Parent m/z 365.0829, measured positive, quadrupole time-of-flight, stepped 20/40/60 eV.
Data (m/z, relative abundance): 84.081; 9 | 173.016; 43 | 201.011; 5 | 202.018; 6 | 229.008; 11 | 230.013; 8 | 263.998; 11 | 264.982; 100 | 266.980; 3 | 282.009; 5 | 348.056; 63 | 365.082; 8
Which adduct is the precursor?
[M+H]+
Predicted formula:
C18H18Cl2N2O2
Connectivity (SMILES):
NCC(NC(=O)c1c(Cl)cccc1Oc1ccccc1Cl)C1CC1
